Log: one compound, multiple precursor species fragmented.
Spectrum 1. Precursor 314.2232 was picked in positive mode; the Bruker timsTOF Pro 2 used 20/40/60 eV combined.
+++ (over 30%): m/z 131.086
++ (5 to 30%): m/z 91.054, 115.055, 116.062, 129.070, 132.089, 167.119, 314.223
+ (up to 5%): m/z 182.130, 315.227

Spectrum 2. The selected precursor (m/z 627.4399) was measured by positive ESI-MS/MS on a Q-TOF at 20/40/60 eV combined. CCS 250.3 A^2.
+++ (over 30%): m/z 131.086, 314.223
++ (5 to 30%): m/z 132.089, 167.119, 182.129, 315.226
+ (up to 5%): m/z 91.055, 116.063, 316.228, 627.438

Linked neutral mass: 313.2159 from 314.2232 as [M+H]+, 313.2163 from 627.4399 as [2M+H]+
formula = C19H27N3O
fragments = from the [2M+H]+ precursor, 314.223 C19H28N3O+, 182.129 C9H16N3O+, 167.119 C9H15N2O+, 131.086 C10H11+
smiles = C1CC2(CCN(C(=O)NCc3ccc(C4CC4)cc3)C2)CN1C
